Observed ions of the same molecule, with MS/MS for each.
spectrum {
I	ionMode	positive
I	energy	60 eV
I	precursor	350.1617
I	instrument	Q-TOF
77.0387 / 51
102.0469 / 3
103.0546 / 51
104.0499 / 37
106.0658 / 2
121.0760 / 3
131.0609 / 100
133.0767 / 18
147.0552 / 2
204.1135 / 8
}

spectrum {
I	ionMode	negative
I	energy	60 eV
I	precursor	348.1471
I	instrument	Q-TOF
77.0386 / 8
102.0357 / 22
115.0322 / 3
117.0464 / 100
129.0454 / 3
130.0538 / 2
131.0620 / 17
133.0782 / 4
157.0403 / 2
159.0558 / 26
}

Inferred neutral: 349.1544 from 350.1617 as [M+H]+, 349.1544 from 348.1471 as [M-H]-
Composition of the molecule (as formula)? C19H19N5O2. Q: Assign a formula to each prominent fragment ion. from the [M+H]+ precursor, 133.0767 C8H9N2+; 131.0609 C8H7N2+; 104.0499 C7H6N+; 103.0546 C8H7+; 77.0387 C6H5+. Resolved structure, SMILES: C1(=O)NCCCN1c1cccc(NC(=O)Cn2ncc3ccccc32)c1. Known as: 2-(1H-indazol-1-yl)-N-[3-(2-oxo-1,3-diazinan-1-yl)phenyl]acetamide.
